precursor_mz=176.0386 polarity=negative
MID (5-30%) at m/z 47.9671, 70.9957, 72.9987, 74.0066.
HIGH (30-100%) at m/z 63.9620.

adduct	[M-H]-
candidate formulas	C6H11NO3S (-0.5 ppm), C4H5F2N5O (-1.9 ppm), C7H4FN5 (+4.5 ppm)
formula	C6H11NO3S
fragments	72.9987 C2H3NS-; 70.9957 C3H3S-; 47.9671 OS-
class	Organic acids and derivatives > Carboxylic acids and derivatives > Amino acids, peptides, and analogues
np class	Amino acids and Peptides > Small peptides > Aminoacids
smiles	C=CC[S+]([O-])CC(N)C(=O)O
name	Alliin
main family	Amaryllidaceae
instrument	Orbitrap ID-X
collision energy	60% (normalized)
